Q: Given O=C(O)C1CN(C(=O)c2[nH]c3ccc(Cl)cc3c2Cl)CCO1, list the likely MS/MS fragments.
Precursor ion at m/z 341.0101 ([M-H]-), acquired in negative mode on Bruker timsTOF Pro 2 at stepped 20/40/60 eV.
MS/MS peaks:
87.008 8 C3H3O3-
147.996 14 C8H3ClN-
183.972 100 C8H4Cl2N-
208.967 6 C9H3Cl2N2-
222.983 3 C10H5Cl2N2-
227.963 5
252.994 49 C11H7Cl2N2O-
271.004 4 C11H9Cl2N2O2-
297.020 20 C13H11Cl2N2O2-
341.010 93 C14H11Cl2N2O4-
CCS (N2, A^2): 172.4
